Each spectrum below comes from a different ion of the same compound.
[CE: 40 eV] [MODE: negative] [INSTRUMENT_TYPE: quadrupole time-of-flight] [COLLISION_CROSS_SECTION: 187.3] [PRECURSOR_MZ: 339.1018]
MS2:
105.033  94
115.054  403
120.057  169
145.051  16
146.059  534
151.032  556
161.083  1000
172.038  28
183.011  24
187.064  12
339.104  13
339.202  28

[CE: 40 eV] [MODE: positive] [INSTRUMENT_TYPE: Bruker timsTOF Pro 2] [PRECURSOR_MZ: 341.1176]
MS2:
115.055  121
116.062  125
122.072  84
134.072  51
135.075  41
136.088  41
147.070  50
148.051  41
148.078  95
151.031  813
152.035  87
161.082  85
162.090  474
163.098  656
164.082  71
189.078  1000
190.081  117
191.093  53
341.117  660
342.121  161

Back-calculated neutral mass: 340.1091 from 339.1018 as [M-H]-, 340.1103 from 341.1176 as [M+H]+.
1. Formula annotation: C18H17ClN4O
2. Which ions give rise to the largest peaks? from the [M-H]- precursor, 161.083 C8H9N4-, 151.032 C9H8Cl-, 115.054 C9H7-
3. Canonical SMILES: Cc1nn(C)c2ncc(NC(=O)C3CCc4c(Cl)cccc43)cc12
